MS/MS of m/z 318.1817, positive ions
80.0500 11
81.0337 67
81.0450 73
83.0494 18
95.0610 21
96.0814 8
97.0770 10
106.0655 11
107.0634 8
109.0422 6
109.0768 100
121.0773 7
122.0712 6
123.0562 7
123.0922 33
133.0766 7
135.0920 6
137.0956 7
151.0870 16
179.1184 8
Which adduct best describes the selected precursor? [M+H]+
Molecular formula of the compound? C17H23N3O3
Key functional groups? amide; furan; pyrazole
Report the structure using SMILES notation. O1CCCC(NC(=O)CCc2ccco2)C1c1cnn(CC)c1
Which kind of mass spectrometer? Bruker timsTOF Pro 2
CE: 60 eV
CCS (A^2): 168.3
